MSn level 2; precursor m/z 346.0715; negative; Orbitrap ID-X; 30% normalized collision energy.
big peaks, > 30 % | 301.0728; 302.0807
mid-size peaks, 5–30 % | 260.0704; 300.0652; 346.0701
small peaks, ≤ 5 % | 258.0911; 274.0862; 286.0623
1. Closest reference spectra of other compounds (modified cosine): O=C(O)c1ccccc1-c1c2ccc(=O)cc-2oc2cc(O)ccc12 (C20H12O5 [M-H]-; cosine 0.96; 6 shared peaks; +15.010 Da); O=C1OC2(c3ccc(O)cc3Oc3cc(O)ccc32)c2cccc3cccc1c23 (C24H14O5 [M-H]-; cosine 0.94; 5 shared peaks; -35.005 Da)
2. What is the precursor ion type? [M-H]-
3. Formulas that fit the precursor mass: C8H13F4N7O2S (+0.1 ppm), C11H19ClFNO8 (+1.3 ppm), C20H13NO5 (-1.7 ppm), C13H13N7O3S (-3.7 ppm), C12H21Cl2F2N3S (-3.9 ppm); 47 CHNOPSFCl formulas within 5 ppm
4. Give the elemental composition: C20H13NO5
5. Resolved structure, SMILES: c12ccc(N)cc1C(=O)OC21c2ccc(O)cc2Oc2cc(O)ccc21
6. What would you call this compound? 5-Aminofluorescein
